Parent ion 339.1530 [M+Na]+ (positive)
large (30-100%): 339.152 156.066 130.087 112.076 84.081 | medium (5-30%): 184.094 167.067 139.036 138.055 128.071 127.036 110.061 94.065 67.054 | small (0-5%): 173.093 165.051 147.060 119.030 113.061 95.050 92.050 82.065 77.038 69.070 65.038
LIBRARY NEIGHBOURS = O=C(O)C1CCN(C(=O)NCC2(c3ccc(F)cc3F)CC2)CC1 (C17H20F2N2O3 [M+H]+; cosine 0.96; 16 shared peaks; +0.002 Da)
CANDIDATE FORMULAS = C10H20F4N6O (+1.0 ppm), C15H20N6O2 (-3.1 ppm), C17H29ClOS (+3.2 ppm), C10H26ClFN6S (+8.1 ppm); 31 CHNOPSFCl formulas within 10 ppm
FORMULA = C15H20N6O2
FRAGMENTS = 156.066 C8H9N2Na+, 112.076 C6H10NO+, 110.061 C6H8NO+, 84.081 C5H10N+, 67.054 C5H7+
GROUPS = amide, imide, tertiary amine, nitrile, urea, pyridine, piperazine
SMILES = CNC(=O)NC(=O)CCN1CCN(c2cc(C#N)ccn2)CC1
INSTRUMENT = Bruker timsTOF Pro 2
COLLISION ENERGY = 20/40/60 eV combined
CCS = 175.8
